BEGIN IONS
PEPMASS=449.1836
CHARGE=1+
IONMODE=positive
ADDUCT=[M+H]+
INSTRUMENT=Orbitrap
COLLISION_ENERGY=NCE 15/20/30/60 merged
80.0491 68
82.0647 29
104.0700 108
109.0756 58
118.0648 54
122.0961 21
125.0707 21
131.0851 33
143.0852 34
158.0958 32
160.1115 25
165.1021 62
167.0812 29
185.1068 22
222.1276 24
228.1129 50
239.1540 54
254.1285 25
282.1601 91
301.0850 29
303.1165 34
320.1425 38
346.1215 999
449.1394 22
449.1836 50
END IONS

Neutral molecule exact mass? 448.1780. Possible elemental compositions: C17H29F4N2O5P (+2.9 ppm), C24H25ClN6O (-3.4 ppm), C12H31Cl2N10O2P (+3.8 ppm), C21H28N4O5S (-3.8 ppm), C22H26F2N4O2S (+4.2 ppm); 103 CHNOPSFCl formulas within 5 ppm. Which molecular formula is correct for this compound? C21H28N4O5S. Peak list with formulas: 346.1215 C17H20N3O3S+; 320.1425 C16H22N3O2S+; 282.1601 C17H20N3O+; 239.1540 C16H19N2+; 165.1021 C9H13N2O+; 109.0756 C6H9N2+; 104.0700 C4H10NO2+; 80.0491 C5H6N+. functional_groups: ester, sulfonamide, urea, benzene ring, piperidine. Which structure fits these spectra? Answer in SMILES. CCOC(=O)CNC(=O)NC1CCN(C2=NS(=O)(=O)C(c3ccc(C)cc3)=C2C)CC1. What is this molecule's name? ETHYL N-({1-[4-METHYL-5-(4-METHYLPHENYL)-1,1-DIOXIDO-3-ISOTHIAZOLYL]-4-PIPERIDINYL}CARBAMOYL)GLYCINATE.
